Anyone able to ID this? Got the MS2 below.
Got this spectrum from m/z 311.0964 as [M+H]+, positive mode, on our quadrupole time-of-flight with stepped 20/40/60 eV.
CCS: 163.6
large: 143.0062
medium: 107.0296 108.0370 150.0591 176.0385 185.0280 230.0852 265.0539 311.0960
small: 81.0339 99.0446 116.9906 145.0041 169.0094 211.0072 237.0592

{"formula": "C15H16ClFN2O2", "smiles": "CCOC1CC(c2nc(Cc3cccc(Cl)c3F)no2)C1"}
